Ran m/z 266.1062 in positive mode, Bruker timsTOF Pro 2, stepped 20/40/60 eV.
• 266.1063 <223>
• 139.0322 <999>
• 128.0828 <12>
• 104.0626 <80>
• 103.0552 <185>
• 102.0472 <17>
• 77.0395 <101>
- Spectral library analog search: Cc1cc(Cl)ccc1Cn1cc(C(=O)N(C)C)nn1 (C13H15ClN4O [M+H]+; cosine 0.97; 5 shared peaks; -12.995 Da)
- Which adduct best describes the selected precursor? [M+H]+
- what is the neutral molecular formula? C13H16ClN3O
- Number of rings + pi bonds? 7
- Top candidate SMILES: Cc1ccc(Cl)cc1CNc1nnc(C(C)C)o1
